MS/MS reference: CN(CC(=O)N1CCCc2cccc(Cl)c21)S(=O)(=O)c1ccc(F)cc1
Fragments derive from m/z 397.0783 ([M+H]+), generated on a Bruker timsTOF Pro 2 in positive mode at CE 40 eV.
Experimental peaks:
95.030 321 C6H4F+
123.036 47
158.992 999 C6H4FO2S+
202.034 215 C8H9FNO2S+
